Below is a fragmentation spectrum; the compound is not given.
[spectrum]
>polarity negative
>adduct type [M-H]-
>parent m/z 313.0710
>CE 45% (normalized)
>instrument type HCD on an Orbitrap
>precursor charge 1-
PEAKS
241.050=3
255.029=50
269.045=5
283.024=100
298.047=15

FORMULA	C17H14O6
NP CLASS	Shikimates and Phenylpropanoids > Flavonoids > Flavonols
NAME	Ermanin
SMILES	COc1ccc(-c2oc3cc(O)cc(O)c3c(=O)c2OC)cc1
REPORTED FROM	Tanacetum microphyllum, Agnorhiza bolanderi, Zingiber zerumbet, Zingiber ottensii and 5 more
